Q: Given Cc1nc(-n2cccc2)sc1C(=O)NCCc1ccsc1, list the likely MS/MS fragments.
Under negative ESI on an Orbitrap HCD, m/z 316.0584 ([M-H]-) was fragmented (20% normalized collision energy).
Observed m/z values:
- 57.975 0.10
- 70.995 0.24
- 98.060 0.03
- 163.033 1.00 = C8H7N2S-
- 175.033 0.56 = C9H7N2S-
- 200.028 0.08 = C10H6N3S-
- 216.989 0.04 = C10H5N2S2-
- 257.074 0.08
- 316.057 0.07 = C15H14N3OS2-
